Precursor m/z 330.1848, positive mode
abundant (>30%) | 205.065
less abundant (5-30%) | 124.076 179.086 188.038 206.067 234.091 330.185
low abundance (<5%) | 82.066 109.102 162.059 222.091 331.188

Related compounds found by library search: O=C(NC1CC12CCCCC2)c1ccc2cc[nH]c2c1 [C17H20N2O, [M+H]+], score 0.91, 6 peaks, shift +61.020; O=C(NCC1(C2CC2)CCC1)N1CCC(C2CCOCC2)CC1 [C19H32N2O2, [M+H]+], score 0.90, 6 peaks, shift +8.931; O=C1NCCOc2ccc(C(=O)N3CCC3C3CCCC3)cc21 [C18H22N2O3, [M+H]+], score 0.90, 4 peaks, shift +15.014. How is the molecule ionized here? [M+H]+. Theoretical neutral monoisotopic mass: 329.1773. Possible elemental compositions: C15H27N3O3S (+0.6 ppm), C15H25ClFN5 (-2.2 ppm), C12H28FN3O4S (-2.8 ppm), C11H26F2N5O2P (-5.1 ppm), C13H26F3N3OS (+8.1 ppm); 31 CHNOPSFCl formulas within 10 ppm. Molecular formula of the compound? C15H27N3O3S. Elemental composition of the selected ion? C15H28N3O3S+. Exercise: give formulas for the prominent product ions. 234.091 C8H16N3O3S+; 188.038 C7H10NO3S+; 124.076 C7H10NO+. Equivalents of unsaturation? 4. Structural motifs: sulfonamide, urea, piperidine. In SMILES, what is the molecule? C(C1CCN(C(=O)NCC2(C3CC3)CCC2)CC1)S(N)(=O)=O. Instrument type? Bruker timsTOF Pro 2. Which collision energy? 20 eV. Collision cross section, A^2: 176.9.
